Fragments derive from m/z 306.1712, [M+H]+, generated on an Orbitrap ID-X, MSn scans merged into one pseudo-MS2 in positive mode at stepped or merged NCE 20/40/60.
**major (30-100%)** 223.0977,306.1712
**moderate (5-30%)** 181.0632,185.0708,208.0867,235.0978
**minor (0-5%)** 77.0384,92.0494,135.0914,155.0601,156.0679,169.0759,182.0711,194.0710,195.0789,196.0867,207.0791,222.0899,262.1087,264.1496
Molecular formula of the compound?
C18H19N5
Give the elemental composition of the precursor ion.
C18H20N5+
Key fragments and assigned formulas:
262.1087 C15H12N5+; 235.0978 C14H11N4+; 208.0867 C13H10N3+
What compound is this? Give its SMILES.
CCN(C=Nc1cc(C)c(C#N)c2nc3ccccc3n12)CC
Name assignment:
N'-(4-cyano-3-methylpyrido[1,2-a]benzimidazol-1-yl)-N,N-diethylimidoformamide
